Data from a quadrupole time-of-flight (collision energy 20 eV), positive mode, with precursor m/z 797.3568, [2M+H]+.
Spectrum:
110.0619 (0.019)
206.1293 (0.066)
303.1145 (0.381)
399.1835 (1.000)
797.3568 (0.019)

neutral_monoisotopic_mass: 398.1754. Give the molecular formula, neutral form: C21H23FN4O3. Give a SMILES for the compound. Cc1ccc(F)c2oc(C(=O)NCC3CC(=O)N(C)C3c3cnn(C)c3C)cc12.
